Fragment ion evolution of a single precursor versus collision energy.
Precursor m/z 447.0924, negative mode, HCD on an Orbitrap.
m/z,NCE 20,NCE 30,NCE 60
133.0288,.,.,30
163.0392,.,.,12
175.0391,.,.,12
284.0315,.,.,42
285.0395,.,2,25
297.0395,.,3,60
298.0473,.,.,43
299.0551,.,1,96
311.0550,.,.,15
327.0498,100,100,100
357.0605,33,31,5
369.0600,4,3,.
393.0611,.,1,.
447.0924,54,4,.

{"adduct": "[M-H]-", "fragments": "357.0605 C18H13O8-, 327.0498 C17H11O7-, 311.0550 C17H11O6-, 299.0551 C16H11O6-, 298.0473 C16H10O6-, 297.0395 C16H9O6-, 285.0395 C15H9O6-, 284.0315 C15H8O6-", "formula": "C21H20O11", "class": "Flavonoid glycosides", "smiles": "O=c1cc(-c2ccc(O)c(O)c2)oc2c(C3OC(CO)C(O)C(O)C3O)c(O)cc(O)c12", "name": "Orientin", "reported_from": "Passiflora incarnata, Vitex polygama and 91 more"}
